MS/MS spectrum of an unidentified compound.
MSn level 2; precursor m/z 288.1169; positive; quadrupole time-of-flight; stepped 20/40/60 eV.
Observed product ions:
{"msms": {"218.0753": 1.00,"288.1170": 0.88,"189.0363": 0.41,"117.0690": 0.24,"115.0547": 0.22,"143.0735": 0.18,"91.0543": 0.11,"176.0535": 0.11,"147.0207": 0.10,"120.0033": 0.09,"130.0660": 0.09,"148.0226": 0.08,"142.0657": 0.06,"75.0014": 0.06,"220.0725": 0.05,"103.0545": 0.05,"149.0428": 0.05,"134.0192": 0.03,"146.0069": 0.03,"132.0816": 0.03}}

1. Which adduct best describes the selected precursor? [M+H]+
2. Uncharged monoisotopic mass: 287.1092
3. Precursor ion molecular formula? C15H18N3OS+
4. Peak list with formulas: 218.0753 C11H12N3S+, 117.0690 C9H9+, 115.0547 C9H7+, 103.0545 C8H7+, 91.0543 C7H7+
5. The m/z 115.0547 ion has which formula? C9H7+
6. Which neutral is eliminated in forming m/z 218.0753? C4H6O
7. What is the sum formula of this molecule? C15H17N3OS
8. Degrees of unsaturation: 9
9. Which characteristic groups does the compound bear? amide, benzene ring
10. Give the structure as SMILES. CC(C)C(=O)Nc1nnc(C2(c3ccccc3)CC2)s1
11. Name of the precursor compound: 2-methyl-N-[5-(1-phenylcyclopropyl)-1,3,4-thiadiazol-2-yl]propanamide
